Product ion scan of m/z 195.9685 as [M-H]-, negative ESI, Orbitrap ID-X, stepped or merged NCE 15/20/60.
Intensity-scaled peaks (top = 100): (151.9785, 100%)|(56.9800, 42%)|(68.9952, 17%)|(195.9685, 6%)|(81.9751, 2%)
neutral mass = 196.9758
precursor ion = C5HF3NO2S-
fragments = 151.9785 C4HF3NS-; 68.9952 CF3-
neutral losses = CO2 (carbon dioxide) to 151.9785
formula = C5H2F3NO2S
rdbe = 4
groups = carboxylic acid; thiazole; trifluoromethyl
smiles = O=C(O)c1csc(C(F)(F)F)n1
